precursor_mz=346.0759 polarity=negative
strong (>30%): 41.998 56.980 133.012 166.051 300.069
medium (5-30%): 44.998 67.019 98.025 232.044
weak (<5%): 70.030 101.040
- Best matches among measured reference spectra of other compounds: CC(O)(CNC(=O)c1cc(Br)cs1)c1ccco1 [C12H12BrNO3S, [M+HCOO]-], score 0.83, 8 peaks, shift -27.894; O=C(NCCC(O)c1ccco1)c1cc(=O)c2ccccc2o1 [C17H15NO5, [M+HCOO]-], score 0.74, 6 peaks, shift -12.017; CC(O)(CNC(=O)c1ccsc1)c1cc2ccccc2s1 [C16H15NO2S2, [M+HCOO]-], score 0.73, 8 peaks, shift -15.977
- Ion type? [M+HCOO]-
- Possible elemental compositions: C14H9F2N5O (+0.6 ppm), C10H14F3NO6 (+1.2 ppm), C16H15NO3S (+1.4 ppm), C14H17F2NS2 (+2.2 ppm), C8H19N3O5S2 (+3.6 ppm); 21 CHNOPSFCl formulas within 5 ppm
- Suggest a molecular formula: C16H15NO3S
- Which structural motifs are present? amide, alcohol, benzene ring, furan, thiophene
- SMILES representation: CC(O)(CNC(=O)c1cc2ccccc2s1)c1ccco1
- MS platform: Orbitrap ID-X, MSn scans merged into one pseudo-MS2
- Collision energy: stepped or merged NCE 15/20/40/60
